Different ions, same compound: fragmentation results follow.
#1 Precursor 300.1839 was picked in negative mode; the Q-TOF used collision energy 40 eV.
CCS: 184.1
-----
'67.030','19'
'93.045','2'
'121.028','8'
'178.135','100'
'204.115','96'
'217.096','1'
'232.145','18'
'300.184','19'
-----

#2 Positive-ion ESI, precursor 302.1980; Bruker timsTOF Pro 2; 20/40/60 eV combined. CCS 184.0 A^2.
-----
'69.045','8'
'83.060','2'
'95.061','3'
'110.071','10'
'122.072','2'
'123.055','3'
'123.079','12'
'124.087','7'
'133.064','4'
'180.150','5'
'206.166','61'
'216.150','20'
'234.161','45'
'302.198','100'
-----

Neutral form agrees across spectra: 301.1912 from 300.1839 as [M-H]-, 301.1907 from 302.1980 as [M+H]+.
Which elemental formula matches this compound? C16H23N5O
Main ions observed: from the [M+H]+ precursor, 234.161 C13H20N3O+; 216.150 C13H18N3+; 206.166 C12H20N3+; 110.071 C5H8N3+; 69.045 C3H5N2+
Structure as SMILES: CC(C(=O)Nc1cc(CC2CCCCC2)n[nH]1)n1ccnc1
